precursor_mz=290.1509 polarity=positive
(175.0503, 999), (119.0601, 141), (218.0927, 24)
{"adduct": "[M+H]+", "candidate_formulas": "C10H22F3N3OS (+0.2 ppm), C13H24NO4P (-2.3 ppm), C15H19N3O3 (+3.4 ppm); 9 CHNOPSFCl formulas within 5 ppm", "formula": "C15H19N3O3", "fragments": "175.0503 C9H7N2O2+; 119.0601 C7H7N2+", "groups": "amide; furan; pyrazole", "smiles": "CC1CCOCCN1C(=O)c1ccc(-c2cnn(C)c2)o1", "instrument": "Orbitrap ID-X", "collision_energy": "NCE 30"}
